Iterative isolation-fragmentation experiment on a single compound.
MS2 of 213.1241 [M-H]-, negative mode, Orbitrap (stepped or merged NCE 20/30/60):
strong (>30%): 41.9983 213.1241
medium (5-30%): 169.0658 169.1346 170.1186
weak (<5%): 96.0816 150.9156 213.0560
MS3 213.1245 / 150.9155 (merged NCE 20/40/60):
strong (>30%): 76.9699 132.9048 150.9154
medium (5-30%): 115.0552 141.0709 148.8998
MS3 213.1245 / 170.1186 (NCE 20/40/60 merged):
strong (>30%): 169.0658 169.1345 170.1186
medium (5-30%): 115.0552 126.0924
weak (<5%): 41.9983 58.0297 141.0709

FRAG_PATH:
C10H17N2O3-, minus CHNO gives C9H16NO2-
1. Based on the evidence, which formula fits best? C10H18N2O3
2. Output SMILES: CC1NC(=O)NC1CCCCCC(=O)O
3. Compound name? d-Desthiobiotin
